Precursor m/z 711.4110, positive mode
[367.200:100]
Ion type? [2M+Na]+. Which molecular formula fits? C20H28N2O3. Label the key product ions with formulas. 367.200 C20H28N2NaO3+. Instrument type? Bruker timsTOF Pro 2. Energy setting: 40 eV. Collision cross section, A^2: 287.4.
